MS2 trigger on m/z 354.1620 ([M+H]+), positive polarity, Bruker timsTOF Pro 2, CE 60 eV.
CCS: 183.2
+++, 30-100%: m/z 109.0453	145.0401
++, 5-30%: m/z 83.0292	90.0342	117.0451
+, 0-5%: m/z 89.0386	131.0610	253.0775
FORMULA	C20H20FN3O2
SMILES	O=C(c1n[nH]c2ccccc12)N(Cc1cccc(F)c1)CC1CCCO1
